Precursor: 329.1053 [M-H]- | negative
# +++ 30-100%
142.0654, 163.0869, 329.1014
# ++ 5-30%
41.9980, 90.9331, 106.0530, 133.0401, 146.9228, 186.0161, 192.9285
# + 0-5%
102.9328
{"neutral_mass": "330.1135", "formula": "C18H19ClN2O2", "groups": "amide, benzene ring, aryl chloride", "smiles": "c1(Cl)ccccc1CCC(=O)Nc1ccc(NC(=O)CC)cc1", "name": "3-(2-chlorophenyl)-N-[4-(propionylamino)phenyl]propanamide", "instrument": "Orbitrap ID-X", "collision_energy": "NCE 20/45/60 merged"}
